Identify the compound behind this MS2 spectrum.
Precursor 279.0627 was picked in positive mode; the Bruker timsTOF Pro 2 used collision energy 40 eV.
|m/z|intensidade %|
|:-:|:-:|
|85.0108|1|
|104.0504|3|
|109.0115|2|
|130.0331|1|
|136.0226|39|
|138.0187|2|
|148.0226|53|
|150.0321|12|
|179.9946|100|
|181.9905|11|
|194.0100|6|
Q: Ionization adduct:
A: [M+H]+
Q: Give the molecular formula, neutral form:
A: C13H14N2OS2
Q: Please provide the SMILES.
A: C=CCNC(=O)CSCc1nc2ccccc2s1
Q: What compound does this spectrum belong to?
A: 2-{[(1,3-benzothiazol-2-yl)methyl]sulfanyl}-N-(prop-2-en-1-yl)acetamide
